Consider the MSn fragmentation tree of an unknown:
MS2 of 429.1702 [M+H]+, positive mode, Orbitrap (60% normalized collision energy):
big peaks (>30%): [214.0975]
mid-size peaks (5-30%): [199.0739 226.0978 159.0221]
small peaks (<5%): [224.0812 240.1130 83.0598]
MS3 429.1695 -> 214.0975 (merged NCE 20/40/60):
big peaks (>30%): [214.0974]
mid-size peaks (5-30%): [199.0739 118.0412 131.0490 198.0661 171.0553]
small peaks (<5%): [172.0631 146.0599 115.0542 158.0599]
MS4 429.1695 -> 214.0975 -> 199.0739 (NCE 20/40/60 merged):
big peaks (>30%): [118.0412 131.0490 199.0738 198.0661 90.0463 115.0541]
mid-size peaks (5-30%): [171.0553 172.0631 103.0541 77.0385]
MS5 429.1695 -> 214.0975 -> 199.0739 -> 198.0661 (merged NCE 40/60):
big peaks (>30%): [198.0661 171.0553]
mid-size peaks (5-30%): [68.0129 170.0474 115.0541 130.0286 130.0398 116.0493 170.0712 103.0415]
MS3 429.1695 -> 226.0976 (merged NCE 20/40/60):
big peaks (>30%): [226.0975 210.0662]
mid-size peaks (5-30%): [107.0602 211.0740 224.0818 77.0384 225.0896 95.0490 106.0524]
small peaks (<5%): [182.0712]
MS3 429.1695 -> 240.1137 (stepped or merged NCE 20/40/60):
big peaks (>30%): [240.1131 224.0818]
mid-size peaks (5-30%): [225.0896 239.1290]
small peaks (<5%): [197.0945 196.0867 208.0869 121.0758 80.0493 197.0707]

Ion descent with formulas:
C20H25N6O3S+ -(C8H13N3O2S)-> C12H12N3O+ -(CH3)-> C11H9N3O+ -(H)-> C11H8N3O+
C20H25N6O3S+ -(C7H13N3O2S)-> C13H12N3O+
C20H25N6O3S+ -(C6H11N3O2S)-> C14H14N3O+
{"formula": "C20H24N6O3S", "smiles": "COc1ccccc1-c1ccc(N2CC(N(C)S(=O)(=O)c3c(C)n[nH]c3C)C2)nn1"}
